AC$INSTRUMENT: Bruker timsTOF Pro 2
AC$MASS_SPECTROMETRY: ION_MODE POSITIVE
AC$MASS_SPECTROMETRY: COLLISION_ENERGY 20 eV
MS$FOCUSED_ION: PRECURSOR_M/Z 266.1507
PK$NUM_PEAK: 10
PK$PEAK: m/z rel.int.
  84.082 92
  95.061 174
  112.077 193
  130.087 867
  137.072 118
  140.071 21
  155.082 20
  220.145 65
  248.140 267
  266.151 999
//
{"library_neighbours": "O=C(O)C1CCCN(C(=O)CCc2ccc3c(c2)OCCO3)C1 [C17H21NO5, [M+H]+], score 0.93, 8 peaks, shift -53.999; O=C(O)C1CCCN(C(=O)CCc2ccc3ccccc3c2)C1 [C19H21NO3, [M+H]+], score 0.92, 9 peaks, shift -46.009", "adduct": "[M+H]+", "formula": "C13H19N3O3", "smiles": "Cn1cc(CCC(=O)N2CCCC(C(=O)O)C2)cn1"}
